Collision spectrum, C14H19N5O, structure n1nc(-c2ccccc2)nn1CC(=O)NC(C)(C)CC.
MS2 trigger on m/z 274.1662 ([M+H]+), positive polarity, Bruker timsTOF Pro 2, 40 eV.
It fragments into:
strong (>30%): 86.096 [C5H12N+] 104.050 133.077
medium (5-30%): 77.039 [C6H5+] 83.087 91.054 110.096 [C7H12N+] 111.081 [C7H11O+] 131.060 147.067 [C7H7N4+]
weak (<5%): 69.070 [C5H9+] 85.102 93.072 105.034 106.066 119.061
